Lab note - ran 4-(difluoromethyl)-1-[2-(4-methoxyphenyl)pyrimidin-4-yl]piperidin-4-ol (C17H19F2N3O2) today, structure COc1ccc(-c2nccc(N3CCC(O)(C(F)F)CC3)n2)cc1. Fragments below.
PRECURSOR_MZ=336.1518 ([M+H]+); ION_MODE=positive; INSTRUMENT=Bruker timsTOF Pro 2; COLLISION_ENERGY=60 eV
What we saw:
high (>30%) at m/z 70.029,114.072,143.061,172.093,185.072,186.103,198.103,293.133.
